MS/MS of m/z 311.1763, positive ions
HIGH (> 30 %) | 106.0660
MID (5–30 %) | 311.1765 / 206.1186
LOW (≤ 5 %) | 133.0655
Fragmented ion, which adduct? [M+H]+
Formula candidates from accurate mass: C14H25F3N2S (-0.1 ppm), C11H24ClFN6O (+2.0 ppm), C19H22N2O2 (+2.9 ppm), C11H27ClN6S (-5.2 ppm); 25 CHNOPSFCl formulas within 10 ppm
Which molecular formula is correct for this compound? C19H22N2O2
Which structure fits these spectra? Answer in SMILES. CN(CCc1ccncc1)C(=O)CC1CCOc2ccccc21
Which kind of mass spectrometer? Bruker timsTOF Pro 2
Which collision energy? 20 eV
Collision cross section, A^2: 165.7
